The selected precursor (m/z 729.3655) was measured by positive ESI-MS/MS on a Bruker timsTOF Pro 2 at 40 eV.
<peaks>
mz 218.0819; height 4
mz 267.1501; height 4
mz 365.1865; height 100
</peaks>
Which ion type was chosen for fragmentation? [2M+H]+
State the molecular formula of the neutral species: C22H24N2O3
Resolved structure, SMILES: Cc1cccc2c1CCN(C(=O)c1cccc(NC(=O)C3CCCO3)c1)C2
